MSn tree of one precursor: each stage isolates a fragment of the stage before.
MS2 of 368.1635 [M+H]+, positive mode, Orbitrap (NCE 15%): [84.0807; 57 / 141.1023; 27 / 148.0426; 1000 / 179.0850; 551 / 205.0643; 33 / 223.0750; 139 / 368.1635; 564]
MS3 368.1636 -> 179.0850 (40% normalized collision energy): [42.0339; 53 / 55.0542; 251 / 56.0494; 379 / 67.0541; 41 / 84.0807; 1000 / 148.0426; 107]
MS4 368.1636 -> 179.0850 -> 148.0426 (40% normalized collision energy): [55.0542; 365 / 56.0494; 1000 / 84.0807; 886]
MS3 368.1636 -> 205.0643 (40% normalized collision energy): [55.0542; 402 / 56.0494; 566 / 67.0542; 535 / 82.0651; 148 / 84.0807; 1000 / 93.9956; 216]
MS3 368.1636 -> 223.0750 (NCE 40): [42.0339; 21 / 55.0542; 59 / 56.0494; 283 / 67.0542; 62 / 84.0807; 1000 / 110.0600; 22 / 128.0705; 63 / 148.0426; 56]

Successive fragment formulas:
C17H26N3O4S+ -(C11H11NO2)-> C6H15N2O2S+ -(CH5N)-> C5H10NO2S+
C17H26N3O4S+ -(C10H13NO)-> C7H13N2O3S+
{"formula": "C17H25N3O4S", "smiles": "c1ccc(C)c2c1CC(NC(=O)N1CCC(S(=O)(=O)NC)CC1)CO2"}
